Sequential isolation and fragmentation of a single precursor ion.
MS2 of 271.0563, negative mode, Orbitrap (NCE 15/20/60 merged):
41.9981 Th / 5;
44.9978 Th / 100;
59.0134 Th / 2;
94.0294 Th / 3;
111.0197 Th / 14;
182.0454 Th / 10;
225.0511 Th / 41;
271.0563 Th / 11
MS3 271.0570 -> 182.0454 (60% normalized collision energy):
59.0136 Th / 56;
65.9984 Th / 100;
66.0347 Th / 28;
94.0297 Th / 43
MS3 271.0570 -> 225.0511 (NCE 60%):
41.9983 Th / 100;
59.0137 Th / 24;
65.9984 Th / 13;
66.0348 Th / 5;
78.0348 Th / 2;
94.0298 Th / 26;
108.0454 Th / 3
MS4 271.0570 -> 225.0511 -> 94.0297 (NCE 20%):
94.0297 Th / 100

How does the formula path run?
C10H11N2O7- -(C2H3NO3)-> C8H8NO4-
C10H11N2O7- -(CH2O2)-> C9H9N2O5-
Which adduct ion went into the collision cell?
[M+HCOO]-
Neutral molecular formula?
C9H10N2O5
Superclass/class:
Pyrimidines and pyrimidine derivatives
Suggested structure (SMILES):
O=c1ccn2c(n1)OC1C(O)C(CO)OC12
